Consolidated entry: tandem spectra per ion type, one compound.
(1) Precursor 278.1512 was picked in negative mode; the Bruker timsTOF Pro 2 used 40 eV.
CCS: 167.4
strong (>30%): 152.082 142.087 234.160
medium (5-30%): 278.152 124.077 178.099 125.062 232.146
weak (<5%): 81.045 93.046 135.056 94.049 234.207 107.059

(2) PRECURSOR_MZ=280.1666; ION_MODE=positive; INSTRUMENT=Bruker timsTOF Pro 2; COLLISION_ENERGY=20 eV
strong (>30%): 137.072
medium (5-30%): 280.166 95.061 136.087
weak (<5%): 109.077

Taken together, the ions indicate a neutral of 279.1585 from 278.1512 as [M-H]-, 279.1593 from 280.1666 as [M+H]+.
Q: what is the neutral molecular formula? C14H21N3O3
Note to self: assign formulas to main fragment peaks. from the [M+H]+ precursor, 137.072 C7H9N2O+; 136.087 C7H10N3+; 109.077 C6H9N2+; 95.061 C5H7N2+
Structure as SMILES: Cn1ccc(CCC(=O)NC2CCC(C(=O)O)CC2)n1
Which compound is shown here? 4-[3-(1-methyl-1H-pyrazol-3-yl)propanamido]cyclohexane-1-carboxylic acid
